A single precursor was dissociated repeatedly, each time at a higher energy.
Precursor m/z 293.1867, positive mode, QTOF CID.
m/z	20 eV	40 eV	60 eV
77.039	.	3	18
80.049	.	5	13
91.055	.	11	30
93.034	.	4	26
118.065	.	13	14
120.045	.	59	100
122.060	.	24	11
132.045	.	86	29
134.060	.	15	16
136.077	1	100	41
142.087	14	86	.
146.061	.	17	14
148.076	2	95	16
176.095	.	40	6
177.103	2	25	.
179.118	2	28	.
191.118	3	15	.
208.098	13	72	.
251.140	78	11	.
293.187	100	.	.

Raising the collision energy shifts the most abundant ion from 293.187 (C16H25N2O3+) to 120.045 (C7H6NO+).
Question: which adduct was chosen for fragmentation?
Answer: [M+H]+
Question: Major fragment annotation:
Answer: 251.140 C13H19N2O3+; 191.118 C11H15N2O+; 179.118 C10H15N2O+; 177.103 C10H13N2O+; 176.095 C10H12N2O+; 148.076 C9H10NO+; 146.061 C9H8NO+; 142.087 C7H12NO2+
Question: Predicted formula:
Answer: C16H24N2O3
Question: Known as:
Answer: 2-methoxy-1-{4-[2-(propan-2-yloxy)phenyl]piperazin-1-yl}ethan-1-one
Question: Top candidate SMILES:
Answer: COCC(=O)N1CCN(c2ccccc2OC(C)C)CC1
